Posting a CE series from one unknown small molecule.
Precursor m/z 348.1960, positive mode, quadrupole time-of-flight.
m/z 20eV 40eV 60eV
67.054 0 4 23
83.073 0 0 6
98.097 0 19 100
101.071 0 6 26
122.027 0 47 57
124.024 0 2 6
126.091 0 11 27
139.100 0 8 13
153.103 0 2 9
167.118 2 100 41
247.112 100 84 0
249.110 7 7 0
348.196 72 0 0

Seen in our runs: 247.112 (C10H19N2O3S+) tops the low-energy scan, 98.097 (C6H12N+) tops the high-energy scan.
1. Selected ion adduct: [M+H]+
2. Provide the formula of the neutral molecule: C15H29N3O4S
3. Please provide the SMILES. COC1CCN(C2CCCC2N(C)C(=O)CN(C)S(C)(=O)=O)C1
